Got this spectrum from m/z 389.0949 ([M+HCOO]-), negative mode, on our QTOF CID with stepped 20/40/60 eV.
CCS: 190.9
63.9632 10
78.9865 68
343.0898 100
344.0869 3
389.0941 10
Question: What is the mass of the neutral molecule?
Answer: 344.0961
Question: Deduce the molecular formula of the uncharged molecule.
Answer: C15H21ClN2O3S
Question: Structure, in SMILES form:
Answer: CC(CCS(C)(=O)=O)NC(=O)NC1CCc2c(Cl)cccc21
